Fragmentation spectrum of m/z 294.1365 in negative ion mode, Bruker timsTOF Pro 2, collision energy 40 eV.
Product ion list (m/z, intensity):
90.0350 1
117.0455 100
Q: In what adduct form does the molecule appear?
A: [M-H]-
Q: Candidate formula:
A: C16H17N5O
Q: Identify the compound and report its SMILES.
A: CN(C)c1cc(CNC(=O)c2n[nH]c3ccccc23)ccn1
